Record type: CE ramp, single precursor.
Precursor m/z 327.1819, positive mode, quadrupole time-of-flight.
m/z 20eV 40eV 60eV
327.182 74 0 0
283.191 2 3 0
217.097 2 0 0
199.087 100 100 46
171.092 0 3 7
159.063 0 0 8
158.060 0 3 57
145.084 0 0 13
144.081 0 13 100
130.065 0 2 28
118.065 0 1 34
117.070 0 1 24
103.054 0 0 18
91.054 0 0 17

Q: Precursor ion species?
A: [M+H]+
Q: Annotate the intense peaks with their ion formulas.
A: 199.087 C12H11N2O+; 91.054 C7H7+
Q: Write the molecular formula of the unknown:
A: C18H22N4O2
Q: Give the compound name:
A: 1,6-dimethyl-4-[5-methyl-2-(3-methylphenyl)-1H-imidazole-4-carbonyl]piperazin-2-one
Q: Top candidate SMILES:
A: Cc1cccc(-c2nc(C(=O)N3CC(=O)N(C)C(C)C3)c(C)[nH]2)c1
